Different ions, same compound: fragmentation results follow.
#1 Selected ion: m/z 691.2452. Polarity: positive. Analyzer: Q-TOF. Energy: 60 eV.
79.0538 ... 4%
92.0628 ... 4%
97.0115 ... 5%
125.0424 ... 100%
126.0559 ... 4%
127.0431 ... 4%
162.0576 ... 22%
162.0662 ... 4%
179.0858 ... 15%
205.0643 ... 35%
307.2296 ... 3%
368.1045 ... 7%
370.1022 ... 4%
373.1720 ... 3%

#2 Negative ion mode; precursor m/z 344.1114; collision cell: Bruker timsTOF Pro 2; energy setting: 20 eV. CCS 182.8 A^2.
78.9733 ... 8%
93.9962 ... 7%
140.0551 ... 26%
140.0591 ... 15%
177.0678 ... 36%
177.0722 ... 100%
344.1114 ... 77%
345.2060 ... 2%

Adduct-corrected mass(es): 345.1190 from 691.2452 as [2M+H]+; 345.1187 from 344.1114 as [M-H]-.
Question: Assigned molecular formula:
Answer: C14H23N3O3S2
Question: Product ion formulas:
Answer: from the [M-H]- precursor, 140.0551 C7H10NS-, 93.9962 CH4NO2S-, 78.9733 HNO2S-
Question: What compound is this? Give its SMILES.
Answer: Cc1ccc(C(C)NC(=O)NC2CCCN(S(C)(=O)=O)C2)s1
Question: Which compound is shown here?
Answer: 1-(1-methanesulfonylpiperidin-3-yl)-3-[1-(5-methylthiophen-2-yl)ethyl]urea
